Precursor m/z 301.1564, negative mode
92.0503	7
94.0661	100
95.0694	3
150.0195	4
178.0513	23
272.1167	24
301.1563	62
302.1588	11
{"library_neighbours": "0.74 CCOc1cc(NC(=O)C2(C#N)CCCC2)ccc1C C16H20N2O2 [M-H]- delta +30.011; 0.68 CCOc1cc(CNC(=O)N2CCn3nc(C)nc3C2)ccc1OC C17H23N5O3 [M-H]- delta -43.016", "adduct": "[M-H]-", "candidate_formulas": "C17H22N2O3 (+2.1 ppm), C12H23ClN6O (+4.9 ppm), C11H24F2N2O5 (-5.5 ppm); 21 CHNOPSFCl formulas within 10 ppm", "formula": "C17H22N2O3", "fragments": "272.1167 C15H16N2O3-; 178.0513 C9H8NO3-; 94.0661 C6H8N-", "name": "1-cyano-N-(3,4-diethoxyphenyl)cyclopentane-1-carboxamide", "smiles": "O(CC)c1ccc(NC(=O)C2(C#N)CCCC2)cc1OCC", "instrument": "Bruker timsTOF Pro 2", "collision_energy": "20 eV", "ccs": "182.0"}
